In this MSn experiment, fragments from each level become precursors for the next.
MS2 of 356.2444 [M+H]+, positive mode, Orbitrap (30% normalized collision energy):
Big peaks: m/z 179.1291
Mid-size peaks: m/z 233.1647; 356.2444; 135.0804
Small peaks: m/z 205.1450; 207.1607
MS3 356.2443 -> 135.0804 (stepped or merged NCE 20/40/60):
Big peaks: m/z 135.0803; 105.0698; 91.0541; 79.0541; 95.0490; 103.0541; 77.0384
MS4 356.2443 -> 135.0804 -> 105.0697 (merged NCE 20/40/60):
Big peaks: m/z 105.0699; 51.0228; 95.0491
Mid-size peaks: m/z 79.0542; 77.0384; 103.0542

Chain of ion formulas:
C20H30N5O+ -(C11H19N5)-> C9H11O+ -(CH2O)-> C8H9+
formula: C20H29N5O
smiles: COc1ccc(CCN2CCN(c3nc(C)cc(N(C)C)n3)CC2)cc1
